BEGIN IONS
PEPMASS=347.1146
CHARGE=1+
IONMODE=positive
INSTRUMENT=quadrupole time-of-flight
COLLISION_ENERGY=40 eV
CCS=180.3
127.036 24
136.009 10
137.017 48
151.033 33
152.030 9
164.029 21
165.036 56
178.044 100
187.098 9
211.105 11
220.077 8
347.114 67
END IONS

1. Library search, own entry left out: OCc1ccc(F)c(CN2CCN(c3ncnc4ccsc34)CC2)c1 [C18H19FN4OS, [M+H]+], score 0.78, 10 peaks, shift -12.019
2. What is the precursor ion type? [M+H]+
3. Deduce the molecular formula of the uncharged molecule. C17H16F2N4S
4. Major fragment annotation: 178.044 C8H8N3S+; 165.036 C7H7N3S+; 164.029 C7H6N3S+; 137.017 C6H5N2S+; 127.036 C7H5F2+
5. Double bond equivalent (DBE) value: 11
6. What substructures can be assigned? tertiary amine; benzene ring; piperazine; thiophene; pyrimidine; aryl fluoride
7. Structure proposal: Fc1cccc(CN2CCN(c3ncnc4ccsc34)CC2)c1F
